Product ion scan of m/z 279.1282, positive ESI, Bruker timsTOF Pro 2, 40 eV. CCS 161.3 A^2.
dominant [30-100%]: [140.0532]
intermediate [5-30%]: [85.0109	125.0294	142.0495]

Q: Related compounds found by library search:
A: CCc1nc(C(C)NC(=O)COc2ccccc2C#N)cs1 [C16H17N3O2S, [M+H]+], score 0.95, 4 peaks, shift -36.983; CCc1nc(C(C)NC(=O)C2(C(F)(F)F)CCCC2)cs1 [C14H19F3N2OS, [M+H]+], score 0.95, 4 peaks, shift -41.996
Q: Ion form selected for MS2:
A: [M+H]+
Q: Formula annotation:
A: C13H18N4OS
Q: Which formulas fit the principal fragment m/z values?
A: 140.0532 C7H10NS+, 125.0294 C6H7NS+
Q: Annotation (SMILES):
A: n1oc(CNC(C)c2csc(CC)n2)nc1C1CC1
